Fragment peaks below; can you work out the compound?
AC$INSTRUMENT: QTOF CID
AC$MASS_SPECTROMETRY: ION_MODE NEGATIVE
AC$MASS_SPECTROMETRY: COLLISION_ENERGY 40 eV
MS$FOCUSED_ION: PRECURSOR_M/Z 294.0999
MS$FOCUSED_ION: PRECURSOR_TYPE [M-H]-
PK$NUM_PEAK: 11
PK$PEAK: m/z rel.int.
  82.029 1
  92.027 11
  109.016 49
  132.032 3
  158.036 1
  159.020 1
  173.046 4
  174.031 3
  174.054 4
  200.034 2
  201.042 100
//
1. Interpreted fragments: 201.042 C9H5N4O2-; 173.046 C8H5N4O-; 109.016 C3HN4O-
2. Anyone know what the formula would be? C15H13N5O2
3. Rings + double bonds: 12
4. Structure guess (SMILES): O=C(Nc1nnc[nH]1)c1cccc(OCc2cccnc2)c1
